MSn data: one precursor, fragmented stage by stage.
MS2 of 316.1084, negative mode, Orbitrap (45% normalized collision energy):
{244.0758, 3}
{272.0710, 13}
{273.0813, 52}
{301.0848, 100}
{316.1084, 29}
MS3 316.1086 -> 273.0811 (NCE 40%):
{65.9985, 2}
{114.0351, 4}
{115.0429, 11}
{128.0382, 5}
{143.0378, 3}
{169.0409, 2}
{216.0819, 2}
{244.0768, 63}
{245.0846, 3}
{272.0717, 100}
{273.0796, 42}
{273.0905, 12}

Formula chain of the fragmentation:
C19H14N3O2- -(CH3N2)-> C18H11NO2-
1. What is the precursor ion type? [M-H]-
2. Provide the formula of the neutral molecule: C19H15N3O2
3. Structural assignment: c1ccccc1-c1cc(=O)n2[nH]c(-c3cccc(OC)c3)cc2n1
